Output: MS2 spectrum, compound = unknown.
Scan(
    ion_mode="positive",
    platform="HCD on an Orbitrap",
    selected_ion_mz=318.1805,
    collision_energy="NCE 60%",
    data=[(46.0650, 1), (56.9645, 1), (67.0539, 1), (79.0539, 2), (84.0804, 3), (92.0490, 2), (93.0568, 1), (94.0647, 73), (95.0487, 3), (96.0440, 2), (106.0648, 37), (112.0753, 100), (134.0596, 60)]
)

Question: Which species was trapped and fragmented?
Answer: [M+H]+
Question: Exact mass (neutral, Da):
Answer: 317.1739
Question: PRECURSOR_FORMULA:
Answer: C17H24N3O3+
Question: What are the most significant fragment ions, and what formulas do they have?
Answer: 134.0596 C8H8NO+, 112.0753 C6H10NO+, 94.0647 C6H8N+
Question: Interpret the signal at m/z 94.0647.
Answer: C6H8N+
Question: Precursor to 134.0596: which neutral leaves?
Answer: C9H16N2O2
Question: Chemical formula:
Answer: C17H23N3O3
Question: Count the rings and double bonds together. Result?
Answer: 8
Question: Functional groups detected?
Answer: amide, pyridine, pyrrolidine
Question: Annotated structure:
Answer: c1cncc(CCC(=O)N2C(C(=O)N(C)C)CC3OCCC32)c1
